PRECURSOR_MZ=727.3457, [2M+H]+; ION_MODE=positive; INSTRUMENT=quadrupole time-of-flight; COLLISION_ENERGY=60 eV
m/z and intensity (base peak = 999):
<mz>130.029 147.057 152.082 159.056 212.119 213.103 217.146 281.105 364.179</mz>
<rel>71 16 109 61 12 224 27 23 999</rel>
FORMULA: C20H21N5O2
FRAGMENTS: 364.179 C20H22N5O2+; 213.103 C13H13N2O+; 159.056 C9H7N2O+; 152.082 C7H10N3O+; 130.029 C8H4NO+
SMILES: N#Cc1ccccc1C(=O)N1CCCC(n2ncc(N3CCC3)cc2=O)C1
NAME: 2-{3-[4-(azetidin-1-yl)-6-oxo-1,6-dihydropyridazin-1-yl]piperidine-1-carbonyl}benzonitrile
